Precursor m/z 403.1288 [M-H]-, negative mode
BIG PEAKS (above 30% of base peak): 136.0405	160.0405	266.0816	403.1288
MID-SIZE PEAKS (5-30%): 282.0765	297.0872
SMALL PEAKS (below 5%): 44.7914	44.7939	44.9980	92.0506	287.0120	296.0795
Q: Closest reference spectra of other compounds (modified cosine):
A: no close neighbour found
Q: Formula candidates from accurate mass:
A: C10H22ClF5N6O3 (-0.3 ppm), C12H22F2N4O9 (+1.5 ppm), C14H28O11S (+2.1 ppm), C23H20N2O5 (-2.8 ppm), C11H26ClFN8OS2 (+4.3 ppm); 88 CHNOPSFCl formulas within 5 ppm
Q: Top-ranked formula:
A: C23H20N2O5
Q: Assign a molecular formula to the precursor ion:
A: C23H19N2O5-
Q: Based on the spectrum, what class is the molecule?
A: Carboxylic acids and derivatives / Amino acids, peptides, and analogues
Q: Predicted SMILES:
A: O=C(O)c1ccc(NC(=O)C(Cc2ccc(O)cc2)NC(=O)c2ccccc2)cc1
Q: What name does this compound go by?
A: bentiromide
Q: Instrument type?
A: Orbitrap ID-X
Q: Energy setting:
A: 20% (normalized)
